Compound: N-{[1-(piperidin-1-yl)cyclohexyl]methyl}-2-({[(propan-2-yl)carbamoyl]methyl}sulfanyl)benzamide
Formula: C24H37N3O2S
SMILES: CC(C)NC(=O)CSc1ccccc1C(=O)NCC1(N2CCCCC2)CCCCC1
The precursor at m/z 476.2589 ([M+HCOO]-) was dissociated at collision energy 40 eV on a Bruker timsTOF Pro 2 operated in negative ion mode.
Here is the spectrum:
|Mass|rel_int|ion|
|---|---|---|
|100.077|999|C5H10NO-|
|123.030|65||
|149.006|557|C8H5OS-|
|178.087|149||
|208.079|192|C11H14NOS-|
|269.168|232||
|311.207|27||
|311.211|34||
|331.186|458|C19H27N2OS-|
|345.202|332|C20H29N2OS-|
|356.271|459||
|430.251|45|C24H36N3O2S-|
